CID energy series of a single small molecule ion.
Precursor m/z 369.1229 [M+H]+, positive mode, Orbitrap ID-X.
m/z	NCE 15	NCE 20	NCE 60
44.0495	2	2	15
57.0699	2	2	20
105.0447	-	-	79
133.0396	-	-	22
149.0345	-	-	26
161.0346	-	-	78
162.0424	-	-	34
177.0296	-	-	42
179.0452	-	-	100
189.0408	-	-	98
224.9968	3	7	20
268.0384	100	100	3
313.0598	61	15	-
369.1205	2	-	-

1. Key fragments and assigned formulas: 313.0598 C11H13N4O5S+, 268.0384 C10H10N3O4S+, 224.9968 C8H5N2O4S+, 162.0424 C8H6N2O2+, 161.0346 C8H5N2O2+, 133.0396 C7H5N2O+, 57.0699 C4H9+, 44.0495 C2H6N+
2. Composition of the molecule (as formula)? C15H20N4O5S
3. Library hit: N-tert-butyl-2-(2,3-dioxo-1,2,3,4-tetrahydroquinoxaline-6-sulfonamido)propanamide
4. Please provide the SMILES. CC(NS(=O)(=O)c1ccc2[nH]c(=O)c(=O)[nH]c2c1)C(=O)NC(C)(C)C
